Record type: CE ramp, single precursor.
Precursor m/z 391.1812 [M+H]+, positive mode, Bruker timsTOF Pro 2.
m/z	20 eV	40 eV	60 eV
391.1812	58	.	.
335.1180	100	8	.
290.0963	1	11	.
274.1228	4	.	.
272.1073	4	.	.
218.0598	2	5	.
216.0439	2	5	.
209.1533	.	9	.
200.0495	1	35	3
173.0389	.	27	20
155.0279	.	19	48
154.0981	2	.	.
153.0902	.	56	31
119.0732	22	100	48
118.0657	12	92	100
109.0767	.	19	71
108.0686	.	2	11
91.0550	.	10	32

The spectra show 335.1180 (C15H19N4O3S+) as the strongest signal at low energy, with 118.0657 (C8H8N+) taking its place at high energy.
1. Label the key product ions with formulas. 335.1180 C15H19N4O3S+, 290.0963 C14H16N3O2S+, 155.0279 C6H7N2OS+, 119.0732 C8H9N+, 118.0657 C8H8N+, 109.0767 C6H9N2+, 108.0686 C6H8N2+, 91.0550 C7H7+
2. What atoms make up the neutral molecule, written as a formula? C19H26N4O3S
3. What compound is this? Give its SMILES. c12ccccc1N(S(=O)(=O)c1c(C)nn(CC(=O)NC(C)(C)C)c1C)CC2
